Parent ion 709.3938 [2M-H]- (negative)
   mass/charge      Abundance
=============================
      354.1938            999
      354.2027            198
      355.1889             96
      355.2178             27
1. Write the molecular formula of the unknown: C19H25N5O2
2. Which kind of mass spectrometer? Bruker timsTOF Pro 2
3. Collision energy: 40 eV
4. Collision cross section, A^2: 273.2
